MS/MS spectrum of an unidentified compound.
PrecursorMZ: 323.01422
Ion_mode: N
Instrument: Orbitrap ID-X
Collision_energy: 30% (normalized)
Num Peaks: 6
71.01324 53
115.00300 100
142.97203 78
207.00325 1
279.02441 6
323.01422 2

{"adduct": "[M-H]-", "neutral_mass": "324.0223", "precursor_ion": "C15H12ClO4S-", "fragments": "279.02441 C14H12ClO2S-, 142.97203 C6H4ClS-, 71.01324 C3H3O2-", "formula": "C15H13ClO4S", "smiles": "O=C1OC2C3CC(C2Sc2ccc(Cl)cc2)C(C(=O)O)C13"}
